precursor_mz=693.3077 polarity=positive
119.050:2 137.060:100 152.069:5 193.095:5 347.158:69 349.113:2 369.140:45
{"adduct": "[2M+H]+", "formula": "C16H21F3N2O3", "smiles": "CCCc1occc1C(=O)N1CC(NC(C)=O)CCC1C(F)(F)F", "name": "N-[1-(2-propylfuran-3-carbonyl)-6-(trifluoromethyl)piperidin-3-yl]acetamide", "instrument": "Bruker timsTOF Pro 2", "collision_energy": "20/40/60 eV combined", "ccs": "243.5"}
